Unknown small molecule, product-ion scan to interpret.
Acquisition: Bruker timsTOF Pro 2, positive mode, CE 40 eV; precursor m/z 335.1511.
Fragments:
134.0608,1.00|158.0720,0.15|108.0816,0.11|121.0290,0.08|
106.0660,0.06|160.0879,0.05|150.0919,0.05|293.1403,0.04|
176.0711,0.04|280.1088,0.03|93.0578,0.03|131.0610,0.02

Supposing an [M+H]+ ion, M works out to 335.1511 - 1.0073 = 334.1438 Da.
Elemental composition C19H18N4O2 (+2.5 ppm, RDBE 13), picked from 57 formulas within 10 ppm.
Given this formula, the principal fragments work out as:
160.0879 C9H10N3+, loss of C10H9NO2
158.0720 C9H8N3+, loss of C10H11NO2
134.0608 C8H8NO+, loss of C11H11N3O
108.0816 C7H10N+, loss of C12H9N3O2
106.0660 C7H8N+, loss of C12H11N3O2
Candidate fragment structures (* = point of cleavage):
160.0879 *Nc1ccc(-c2cc[nH]n2)cc1
158.0720 *Nc1ccc(-c2cc[nH]n2)cc1
108.0816 *c1ccc(N(*)C)cc1
106.0660 *c1ccc(N(*)C)cc1
Formula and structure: C19H18N4O2; CC(=O)N(C)c1ccc(C(=O)Nc2ccc(-c3cc[nH]n3)cc2)cc1
Remember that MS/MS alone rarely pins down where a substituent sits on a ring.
